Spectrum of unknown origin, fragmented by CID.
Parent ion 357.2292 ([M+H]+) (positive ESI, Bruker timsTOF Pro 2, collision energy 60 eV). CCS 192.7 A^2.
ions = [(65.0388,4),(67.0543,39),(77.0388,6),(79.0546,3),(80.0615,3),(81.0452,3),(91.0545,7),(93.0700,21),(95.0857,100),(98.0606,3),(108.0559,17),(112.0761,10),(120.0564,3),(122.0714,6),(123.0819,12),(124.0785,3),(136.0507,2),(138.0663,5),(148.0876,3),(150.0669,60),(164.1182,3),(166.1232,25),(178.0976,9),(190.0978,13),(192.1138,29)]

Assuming [M+H]+, subtracting the adduct gives 357.2292 - 1.0073 = 356.2219 Da for the neutral.
Elemental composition C20H28N4O2 (+2.0 ppm, RDBE 9), picked from 35 formulas within 10 ppm.
Which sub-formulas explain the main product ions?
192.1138 C10H14N3O+, loss of C10H15NO
166.1232 C10H16NO+, loss of C10H13N3O
150.0669 C7H8N3O+, loss of C13H21NO
108.0559 C5H6N3+, loss of C15H23NO2
95.0857 C7H11+, loss of C13H18N4O2
93.0700 C7H9+, loss of C13H20N4O2
67.0543 C5H7+, loss of C15H22N4O2
Everything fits n1ccc(C2CN(C(=O)C3=CCCCCC3)CCO2)nc1N1CCCC1, a C20H28N4O2 molecule.
